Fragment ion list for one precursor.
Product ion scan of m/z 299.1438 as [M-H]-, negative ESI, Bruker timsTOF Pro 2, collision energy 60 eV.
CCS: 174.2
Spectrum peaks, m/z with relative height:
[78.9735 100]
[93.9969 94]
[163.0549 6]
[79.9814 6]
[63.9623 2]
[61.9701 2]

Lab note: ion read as [M-H]-, so M = 299.1438 + 1.0073 = 300.1511 Da.
31 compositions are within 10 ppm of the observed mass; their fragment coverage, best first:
C14H24N2O3S +1.0 ppm, 100%
C11H25FN2O4S -2.8 ppm, 100%
C15H25O4P +6.8 ppm, 95%
C8H25N6O2PS +4.5 ppm, 52%
Parsimony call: C14H24N2O3S (+1.0 ppm, RDBE 4) beats C11H25FN2O4S, which covers the fragments equally but needs more heteroatom kinds.
Explaining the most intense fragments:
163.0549 C5H11N2O2S-, loss of C9H12O
93.9969 CH4NO2S-, loss of C13H19NO
79.9814 H2NO2S-, loss of C14H21NO
78.9735 HNO2S-, loss of C14H22NO
Here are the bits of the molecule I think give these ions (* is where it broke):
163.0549 *N1CCCC1CS(N)(=O)=O
93.9969 *CS(N)(=O)=O
79.9814 *S(N)(=O)=O
78.9735 *S(N)(=O)=O
Compound: NS(=O)(=O)CC1CCCN1C(=O)CC1CC2CCC1C2; Formula: C14H24N2O3S
